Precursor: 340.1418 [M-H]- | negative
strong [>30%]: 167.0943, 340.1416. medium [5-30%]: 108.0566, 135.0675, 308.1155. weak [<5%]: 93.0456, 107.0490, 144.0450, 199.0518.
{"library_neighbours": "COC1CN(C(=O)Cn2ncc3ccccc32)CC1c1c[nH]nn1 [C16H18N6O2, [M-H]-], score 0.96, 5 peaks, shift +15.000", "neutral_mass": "341.1488", "formula": "C17H19N5O3", "neutral_losses": "CH4O (methanol) to 308.1155", "smiles": "O(C)C1CN(C(=O)CN2Cc3ccccc3C2=O)CC1c1c[nH]nn1", "instrument": "Bruker timsTOF Pro 2", "collision_energy": "stepped 20/40/60 eV", "ccs": "178.9"}
